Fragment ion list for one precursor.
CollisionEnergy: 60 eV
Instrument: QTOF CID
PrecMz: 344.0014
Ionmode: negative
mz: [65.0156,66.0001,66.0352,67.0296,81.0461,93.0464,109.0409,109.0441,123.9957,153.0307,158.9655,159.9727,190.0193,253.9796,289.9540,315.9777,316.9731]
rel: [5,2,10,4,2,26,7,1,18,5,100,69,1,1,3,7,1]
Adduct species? [M-H]-. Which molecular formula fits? C13H13Cl2N3O2S. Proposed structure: O=S(=O)(Nc1c(Cl)cccc1Cl)c1ccnn1C1CCC1.
